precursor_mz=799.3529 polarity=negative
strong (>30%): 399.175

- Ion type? [2M-H]-
- Determine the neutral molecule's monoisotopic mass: 400.1821
- Elemental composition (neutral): C22H28N2O3S
- Ion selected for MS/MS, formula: C44H55N4O6S2-
- Which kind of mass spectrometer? Bruker timsTOF Pro 2
- Collision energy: 20 eV
- CCS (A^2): 287.5
